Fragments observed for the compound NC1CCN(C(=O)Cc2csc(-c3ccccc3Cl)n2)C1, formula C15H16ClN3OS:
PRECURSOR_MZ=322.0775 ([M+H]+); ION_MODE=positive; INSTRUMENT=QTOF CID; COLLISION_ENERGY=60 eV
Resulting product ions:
mz: [235.9938,207.9995,180.9889,173.0288,146.0186,138.0116,130.0412,102.0341,87.0922,70.9959,70.0657]
i: [3,36,7,4,4,100,4,7,6,35,13]
